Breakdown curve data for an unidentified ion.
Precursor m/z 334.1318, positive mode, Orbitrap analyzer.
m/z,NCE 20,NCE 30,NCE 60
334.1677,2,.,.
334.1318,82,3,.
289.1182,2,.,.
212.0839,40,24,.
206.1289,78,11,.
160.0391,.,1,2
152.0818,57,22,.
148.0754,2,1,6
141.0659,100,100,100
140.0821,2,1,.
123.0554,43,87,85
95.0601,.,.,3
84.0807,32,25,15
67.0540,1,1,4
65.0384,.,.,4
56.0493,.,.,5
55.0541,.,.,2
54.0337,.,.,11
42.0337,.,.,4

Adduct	[M+H]+
Fragments	212.0839 C11H15ClNO+, 206.1289 C11H16N3O+, 152.0818 C7H10N3O+, 123.0554 C6H7N2O+, 84.0807 C5H10N+, 54.0337 C3H4N+
Formula	C17H20ClN3O2
Smiles	Cc1[nH]nc(C(=O)N2CCC(Oc3ccccc3Cl)CC2)c1C
